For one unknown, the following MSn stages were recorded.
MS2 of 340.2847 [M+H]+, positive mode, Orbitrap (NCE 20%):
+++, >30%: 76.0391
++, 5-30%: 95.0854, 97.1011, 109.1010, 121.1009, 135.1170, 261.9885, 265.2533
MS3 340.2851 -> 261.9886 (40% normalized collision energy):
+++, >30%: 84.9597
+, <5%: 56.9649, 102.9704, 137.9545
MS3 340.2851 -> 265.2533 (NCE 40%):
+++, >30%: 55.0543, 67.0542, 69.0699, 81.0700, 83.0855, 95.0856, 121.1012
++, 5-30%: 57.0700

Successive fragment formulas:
C20H38NO3+ -(C2H5NO2)-> C18H33O+
{"formula": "C20H37NO3", "smiles": "C(CCC)CCCCC=CCCCCCCCC(=O)NCC(=O)O", "name": "N-oleoylglycine", "reported_from": "Homo sapiens"}
